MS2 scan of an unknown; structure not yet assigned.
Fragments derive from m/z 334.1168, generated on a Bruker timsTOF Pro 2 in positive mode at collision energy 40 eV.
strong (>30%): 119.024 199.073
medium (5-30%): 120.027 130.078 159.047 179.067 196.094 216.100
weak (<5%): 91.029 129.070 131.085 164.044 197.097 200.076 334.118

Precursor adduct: [M+H]+. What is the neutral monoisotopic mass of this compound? 333.1089. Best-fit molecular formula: C17H14F3N3O. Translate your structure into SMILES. N#Cc1cc(C(=O)N2CCC(c3cccc(C(F)(F)F)c3)C2)c[nH]1.
